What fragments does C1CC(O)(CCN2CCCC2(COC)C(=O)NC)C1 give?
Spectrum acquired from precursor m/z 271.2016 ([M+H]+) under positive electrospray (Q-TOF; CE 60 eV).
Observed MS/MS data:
strong (>30%): 82.0650 [C5H8N+] 114.0916 [C6H12NO+] 126.0916 [C7H12NO+] 96.0808 [C6H10N+] 110.0966 [C7H12N+] 79.0539 [C6H7+]
medium (5-30%): 98.0604 [C5H8NO+] 84.0805 [C5H10N+] 77.0383 [C6H5+] 112.0757 [C6H10NO+] 71.0491 [C4H7O+] 81.0699 [C6H9+]
CCS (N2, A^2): 161.6
